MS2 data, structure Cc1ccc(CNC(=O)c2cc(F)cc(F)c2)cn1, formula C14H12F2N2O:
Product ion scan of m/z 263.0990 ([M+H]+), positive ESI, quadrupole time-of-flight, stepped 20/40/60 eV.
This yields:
263.0996 = 100 <C14H13F2N2O+>
245.0893 = 6 <C14H11F2N2+>
141.0161 = 22 <C7H3F2O+>
121.0764 = 6 <C7H9N2+>
113.0202 = 22 <C6H3F2+>
107.0730 = 17 <C7H9N+>
106.0656 = 35 <C7H8N+>
94.0656 = 6 <C6H8N+>
92.0500 = 4 <C6H6N+>
79.0543 = 6
78.0373 = 2
77.0387 = 10 <C6H5+>
CCS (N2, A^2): 162.9
